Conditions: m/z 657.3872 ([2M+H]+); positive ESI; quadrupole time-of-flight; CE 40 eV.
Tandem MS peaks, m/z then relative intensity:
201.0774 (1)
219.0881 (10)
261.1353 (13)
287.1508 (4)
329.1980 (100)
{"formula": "C18H24N4O2", "smiles": "Cc1c(NC(=O)c2cccc(OC(C)C)n2)cnn1C1CCCC1"}
